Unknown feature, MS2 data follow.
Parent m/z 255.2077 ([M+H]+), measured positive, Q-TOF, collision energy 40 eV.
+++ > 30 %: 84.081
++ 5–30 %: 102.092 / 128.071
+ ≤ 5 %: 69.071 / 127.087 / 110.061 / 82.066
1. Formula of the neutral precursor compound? C14H26N2O2
2. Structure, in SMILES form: CC(C)(C)C1CC(NC(=O)N2CCC(O)CC2)C1
3. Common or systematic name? N-(3-tert-butylcyclobutyl)-4-hydroxypiperidine-1-carboxamide
